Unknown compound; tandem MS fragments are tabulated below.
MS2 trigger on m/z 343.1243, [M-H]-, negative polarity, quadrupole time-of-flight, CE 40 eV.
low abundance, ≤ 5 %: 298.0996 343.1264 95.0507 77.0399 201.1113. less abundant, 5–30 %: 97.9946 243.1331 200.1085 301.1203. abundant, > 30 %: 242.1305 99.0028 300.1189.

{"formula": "C17H20N4O2S", "smiles": "N1(C(C(N)=O)c2ccccc2)CCCC(C(=O)Nc2nccs2)C1", "name": "1-[carbamoyl(phenyl)methyl]-N-(1,3-thiazol-2-yl)piperidine-3-carboxamide"}
